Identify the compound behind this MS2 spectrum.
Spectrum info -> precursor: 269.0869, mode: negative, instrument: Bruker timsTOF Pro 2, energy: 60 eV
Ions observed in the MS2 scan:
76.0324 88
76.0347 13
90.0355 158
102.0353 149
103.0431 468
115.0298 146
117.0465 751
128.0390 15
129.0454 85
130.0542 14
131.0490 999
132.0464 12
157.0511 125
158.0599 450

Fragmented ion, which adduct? [M-H]-
What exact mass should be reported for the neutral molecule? 270.0939
Which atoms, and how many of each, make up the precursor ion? C14H13N4S-
Give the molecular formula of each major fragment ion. 158.0599 C8H6N4-, 157.0511 C8H5N4-, 129.0454 C8H5N2-, 103.0431 C7H5N-, 102.0353 C7H4N-, 90.0355 C6H4N-, 76.0324 C6H4-
What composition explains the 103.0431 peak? C7H5N-
Single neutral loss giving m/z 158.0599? C6H7S
Composition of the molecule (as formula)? C14H14N4S
Q: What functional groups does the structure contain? aniline nitrogen, benzene ring, thiophene
SMILES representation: Cc1ccc(CNc2cccc(-c3nnc[nH]3)c2)s1
